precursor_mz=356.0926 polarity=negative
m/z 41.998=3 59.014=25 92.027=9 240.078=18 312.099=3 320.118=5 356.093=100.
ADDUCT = [M-H]-
FORMULA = C16H21Cl2N3O2
RDBE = 7
SMILES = c12cc(N(CCCl)CCCl)ccc1n(C)c(CCCC(=O)O)n2
NAME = Bendamustine
INSTRUMENT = Orbitrap ID-X, MSn scans merged into one pseudo-MS2
COLLISION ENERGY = NCE 20/30/40/60 merged
